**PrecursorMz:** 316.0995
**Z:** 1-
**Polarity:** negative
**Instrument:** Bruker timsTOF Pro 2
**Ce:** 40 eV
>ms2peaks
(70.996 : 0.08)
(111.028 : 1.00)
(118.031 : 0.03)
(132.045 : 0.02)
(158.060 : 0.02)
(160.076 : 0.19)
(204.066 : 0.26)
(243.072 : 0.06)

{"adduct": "[M-H]-", "formula": "C17H19NO3S", "smiles": "c1(C(=O)Nc2ccc(CC(C)C(=O)O)cc2)sc(C)cc1C"}
